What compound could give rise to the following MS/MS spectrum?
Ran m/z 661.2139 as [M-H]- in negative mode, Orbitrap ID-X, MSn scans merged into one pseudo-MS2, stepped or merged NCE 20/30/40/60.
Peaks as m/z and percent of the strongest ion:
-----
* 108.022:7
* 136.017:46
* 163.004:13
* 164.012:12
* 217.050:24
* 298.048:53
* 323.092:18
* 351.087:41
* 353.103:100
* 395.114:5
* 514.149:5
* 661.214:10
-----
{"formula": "C32H38O15", "smiles": "c1(CC=C(C)C)c(OC2OC(CO)C(O)C(O)C2O)cc(O)c2c(=O)c(OC3OC(C)C(O)C(O)C3O)c(-c3ccc(O)cc3)oc12", "name": "Epimedoside A", "main_family": "Berberidaceae"}
